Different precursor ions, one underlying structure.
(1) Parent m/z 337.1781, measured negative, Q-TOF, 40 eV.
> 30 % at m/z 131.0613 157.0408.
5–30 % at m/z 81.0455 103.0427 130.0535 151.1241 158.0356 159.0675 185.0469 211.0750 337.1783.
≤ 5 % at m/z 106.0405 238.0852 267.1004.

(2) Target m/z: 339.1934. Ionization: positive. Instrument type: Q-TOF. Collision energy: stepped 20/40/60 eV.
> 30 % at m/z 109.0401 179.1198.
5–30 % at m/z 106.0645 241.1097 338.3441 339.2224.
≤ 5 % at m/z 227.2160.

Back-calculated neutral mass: 338.1854 from 337.1781 as [M-H]-, 338.1861 from 339.1934 as [M+H]+.
Q: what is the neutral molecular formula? C18H22N6O. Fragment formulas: from the [M-H]- precursor, 185.0469 C9H5N4O-; 159.0675 C8H7N4-; 151.1241 C9H15N2-; 131.0613 C8H7N2-; 81.0455 C4H5N2-. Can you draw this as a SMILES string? CCC(CC)n1ncc(C(=O)Nc2cccc(-c3cn[nH]n3)c2)c1C.
